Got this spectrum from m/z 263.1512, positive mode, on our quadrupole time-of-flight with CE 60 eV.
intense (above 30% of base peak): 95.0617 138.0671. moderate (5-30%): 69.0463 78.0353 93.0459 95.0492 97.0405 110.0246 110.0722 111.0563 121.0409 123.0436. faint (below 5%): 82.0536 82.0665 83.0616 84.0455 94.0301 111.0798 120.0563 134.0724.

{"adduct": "[M+H]+", "neutral_mass": "262.1430", "candidate_formulas": "C11H23N2O3P (-2.7 ppm), C12H23ClN2O2 (-3.4 ppm), C13H18N4O2 (+3.6 ppm), C13H26OS2 (+5.4 ppm); 9 CHNOPSFCl formulas within 10 ppm", "formula": "C13H18N4O2", "precursor_ion": "C13H19N4O2+", "smiles": "Cc1cc(C(=O)Nc2c(C)nn(C(C)C)c2C)no1"}
